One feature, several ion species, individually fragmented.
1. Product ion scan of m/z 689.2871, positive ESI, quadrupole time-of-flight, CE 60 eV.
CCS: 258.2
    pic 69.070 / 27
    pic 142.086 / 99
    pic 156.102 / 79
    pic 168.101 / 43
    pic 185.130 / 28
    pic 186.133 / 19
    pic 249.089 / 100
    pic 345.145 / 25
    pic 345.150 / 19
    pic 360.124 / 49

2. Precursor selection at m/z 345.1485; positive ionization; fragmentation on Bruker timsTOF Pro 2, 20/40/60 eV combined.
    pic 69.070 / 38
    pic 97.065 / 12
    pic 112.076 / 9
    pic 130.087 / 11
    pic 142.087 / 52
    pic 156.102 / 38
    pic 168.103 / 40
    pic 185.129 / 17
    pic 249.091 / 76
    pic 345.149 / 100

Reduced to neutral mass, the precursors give 344.1399 from 689.2871 as [2M+H]+, 344.1412 from 345.1485 as [M+H]+.
FORMULA: C15H24N2O5S
FRAGMENTS: from the [M+H]+ precursor, 249.091 C9H17N2O4S+; 130.087 C6H12NO2+; 112.076 C6H10NO+; 97.065 C6H9O+; 69.070 C5H9+
SMILES: C(=O)(O)C1CN(S(=O)(=O)C2CN(C(=O)C3CCCC3)C2)CC1C
